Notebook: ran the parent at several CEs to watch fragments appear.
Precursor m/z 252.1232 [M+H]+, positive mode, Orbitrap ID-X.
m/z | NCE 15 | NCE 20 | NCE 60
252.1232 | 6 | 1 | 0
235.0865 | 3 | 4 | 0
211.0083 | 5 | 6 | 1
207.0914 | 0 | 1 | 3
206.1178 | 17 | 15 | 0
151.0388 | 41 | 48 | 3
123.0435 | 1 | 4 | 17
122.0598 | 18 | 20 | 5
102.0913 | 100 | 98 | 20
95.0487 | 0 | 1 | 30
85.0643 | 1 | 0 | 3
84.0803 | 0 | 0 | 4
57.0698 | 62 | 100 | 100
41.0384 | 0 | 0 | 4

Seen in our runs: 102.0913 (C5H12NO+) tops the low-energy scan, 57.0698 (C4H9+) tops the high-energy scan.
Fragment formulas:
206.1178 C12H16NO2+, 151.0388 C8H7O3+, 123.0435 C7H7O2+, 122.0598 C7H8NO+, 102.0913 C5H12NO+, 95.0487 C6H7O+, 57.0698 C4H9+
Candidate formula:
C13H17NO4
Assigned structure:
CC(C)(C)C(=O)NC(C(=O)O)c1ccc(O)cc1
